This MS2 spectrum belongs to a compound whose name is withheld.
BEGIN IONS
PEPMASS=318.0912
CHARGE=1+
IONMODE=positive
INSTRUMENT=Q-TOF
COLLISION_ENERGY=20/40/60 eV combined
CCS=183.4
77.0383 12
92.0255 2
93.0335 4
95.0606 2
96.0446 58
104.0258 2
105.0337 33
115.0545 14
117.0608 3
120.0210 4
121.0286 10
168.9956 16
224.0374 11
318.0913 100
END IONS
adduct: [M+H]+
neutral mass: 317.0834
precursor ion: C15H16N3O3S+
fragments: 168.9956 C7H5O3S+; 105.0337 C7H5O+; 77.0383 C6H5+
diagnostic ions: 105.0337 = benzoyl; 77.0383 = phenyl
formula: C15H15N3O3S
rdbe: 10
groups: amide, sulfonamide, benzene ring, pyridine
smiles: C=CCNS(=O)(=O)c1cccc(C(=O)Nc2ccncc2)c1
name: 3-[(prop-2-en-1-yl)sulfamoyl]-N-(pyridin-4-yl)benzamide
